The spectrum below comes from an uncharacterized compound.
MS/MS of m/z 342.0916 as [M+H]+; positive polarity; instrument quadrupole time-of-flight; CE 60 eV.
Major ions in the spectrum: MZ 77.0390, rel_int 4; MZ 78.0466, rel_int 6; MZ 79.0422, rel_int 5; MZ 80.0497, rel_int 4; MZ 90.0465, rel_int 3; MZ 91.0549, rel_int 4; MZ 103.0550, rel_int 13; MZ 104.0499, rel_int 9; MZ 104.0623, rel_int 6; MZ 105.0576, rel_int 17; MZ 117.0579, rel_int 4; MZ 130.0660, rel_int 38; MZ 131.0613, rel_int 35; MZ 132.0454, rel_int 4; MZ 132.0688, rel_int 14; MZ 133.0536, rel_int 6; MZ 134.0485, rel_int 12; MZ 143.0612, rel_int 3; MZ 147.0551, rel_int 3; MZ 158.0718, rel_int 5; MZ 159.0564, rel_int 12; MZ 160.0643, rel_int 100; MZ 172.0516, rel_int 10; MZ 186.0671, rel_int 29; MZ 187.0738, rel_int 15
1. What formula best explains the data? C17H15N3O3S
2. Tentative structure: Cc1ccc(S(=O)(=O)Nc2cccc(-c3ccc(=O)[nH]n3)c2)cc1
